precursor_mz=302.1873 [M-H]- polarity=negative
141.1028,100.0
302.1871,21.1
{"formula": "C17H25N3O2", "fragments": "141.1028 C7H13N2O-", "groups": "amide; primary amine; benzene ring", "name": "4-{[(1-aminocyclohexyl)formamido]methyl}-N-ethylbenzamide", "smiles": "CCNC(=O)c1ccc(CNC(=O)C2(N)CCCCC2)cc1", "instrument": "Bruker timsTOF Pro 2", "collision_energy": "20/40/60 eV combined", "ccs": "189.8"}
